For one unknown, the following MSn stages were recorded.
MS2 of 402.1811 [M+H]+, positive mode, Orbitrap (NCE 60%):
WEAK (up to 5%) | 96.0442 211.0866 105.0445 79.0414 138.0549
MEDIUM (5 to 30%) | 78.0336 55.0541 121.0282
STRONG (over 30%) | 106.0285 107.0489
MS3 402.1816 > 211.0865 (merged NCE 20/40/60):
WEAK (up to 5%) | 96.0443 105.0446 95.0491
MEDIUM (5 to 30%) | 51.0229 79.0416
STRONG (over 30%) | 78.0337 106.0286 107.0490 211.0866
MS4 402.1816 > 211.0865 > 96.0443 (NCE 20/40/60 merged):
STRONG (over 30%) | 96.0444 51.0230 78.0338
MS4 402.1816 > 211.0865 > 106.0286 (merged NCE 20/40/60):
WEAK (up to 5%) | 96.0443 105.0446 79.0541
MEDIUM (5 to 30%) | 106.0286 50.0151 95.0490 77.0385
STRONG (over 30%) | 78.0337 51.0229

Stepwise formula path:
C24H24N3O3+ -(C11H13NO2)-> C13H11N2O+ -(C7H7N)-> C6H4NO+
Formula: C24H23N3O3
Smiles: O=C(Nc1ccc(CNC(=O)c2ccccc2OCC2CC2)cc1)c1ccncc1
